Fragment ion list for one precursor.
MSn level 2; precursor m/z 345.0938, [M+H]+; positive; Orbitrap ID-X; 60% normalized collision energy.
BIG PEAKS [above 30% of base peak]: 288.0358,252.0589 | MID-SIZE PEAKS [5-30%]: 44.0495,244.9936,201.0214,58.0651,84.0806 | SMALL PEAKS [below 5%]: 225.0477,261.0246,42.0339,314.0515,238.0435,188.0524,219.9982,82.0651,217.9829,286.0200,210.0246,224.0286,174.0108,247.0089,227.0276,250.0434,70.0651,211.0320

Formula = C17H17ClN4S
Smiles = n1cnc2scc(-c3ccccc3Cl)c2c1N1CCN(C)CC1
